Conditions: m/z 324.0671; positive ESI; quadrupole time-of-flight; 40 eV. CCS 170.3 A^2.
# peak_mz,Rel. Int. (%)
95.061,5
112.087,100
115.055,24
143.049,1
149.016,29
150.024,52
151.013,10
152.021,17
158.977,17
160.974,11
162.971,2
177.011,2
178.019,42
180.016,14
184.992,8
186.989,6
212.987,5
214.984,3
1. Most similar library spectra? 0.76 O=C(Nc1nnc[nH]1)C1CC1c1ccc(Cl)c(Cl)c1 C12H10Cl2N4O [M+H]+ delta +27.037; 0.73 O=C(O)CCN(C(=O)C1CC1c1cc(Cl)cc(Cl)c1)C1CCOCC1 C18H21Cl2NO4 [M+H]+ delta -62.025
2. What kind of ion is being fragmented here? [M+H]+
3. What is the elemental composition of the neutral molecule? C15H15Cl2N3O
4. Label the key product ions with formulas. 150.024 C9H7Cl+; 149.016 C9H6Cl+; 112.087 C5H10N3+
5. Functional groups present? amide; benzene ring; pyrazole; aryl chloride
6. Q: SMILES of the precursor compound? Cc1n[nH]c(NC(=O)C2CC2c2c(Cl)cccc2Cl)c1C
